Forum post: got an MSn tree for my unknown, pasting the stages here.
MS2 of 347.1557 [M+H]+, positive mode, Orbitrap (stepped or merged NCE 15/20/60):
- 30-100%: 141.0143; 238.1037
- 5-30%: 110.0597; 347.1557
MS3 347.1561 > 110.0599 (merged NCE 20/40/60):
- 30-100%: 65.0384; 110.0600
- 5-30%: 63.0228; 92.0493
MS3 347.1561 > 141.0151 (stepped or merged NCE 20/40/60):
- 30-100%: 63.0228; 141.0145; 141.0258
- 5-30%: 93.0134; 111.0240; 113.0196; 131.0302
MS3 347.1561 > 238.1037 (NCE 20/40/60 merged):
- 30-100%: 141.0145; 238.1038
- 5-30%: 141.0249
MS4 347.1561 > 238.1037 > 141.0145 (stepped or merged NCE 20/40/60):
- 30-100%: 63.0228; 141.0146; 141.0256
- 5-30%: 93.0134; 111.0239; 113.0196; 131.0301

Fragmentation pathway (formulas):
C19H21F2N2O2+ -(C13H13F2NO)-> C6H8NO+
C19H21F2N2O2+ -(C12H18N2O)-> C7H3F2O+
C19H21F2N2O2+ -(C6H7NO)-> C13H14F2NO+ -(C6H11N)-> C7H3F2O+
Which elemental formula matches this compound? C19H20F2N2O2. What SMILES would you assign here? Cc1cccnc1OCC1CCN(C(=O)c2c(F)cccc2F)CC1.
